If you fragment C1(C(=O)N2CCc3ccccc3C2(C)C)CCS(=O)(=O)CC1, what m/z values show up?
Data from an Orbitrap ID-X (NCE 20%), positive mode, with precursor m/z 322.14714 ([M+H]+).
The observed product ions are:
strong (>30%): 161.02657 [C6H9O3S+] 162.12762 [C11H16N+] 322.14709 [C17H24NO3S+]
medium (5-30%): 133.03169 [C5H9O2S+] 145.10098 [C11H13+]
